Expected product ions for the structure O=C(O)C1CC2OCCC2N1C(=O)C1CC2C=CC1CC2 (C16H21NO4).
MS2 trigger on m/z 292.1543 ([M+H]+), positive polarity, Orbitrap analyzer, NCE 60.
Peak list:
Big peaks (over 30%): m/z 79.054 / 107.085
Mid-size peaks (5 to 30%): m/z 94.065 / 95.049 / 112.075
Small peaks (up to 5%): m/z 91.054 / 135.080 / 158.081
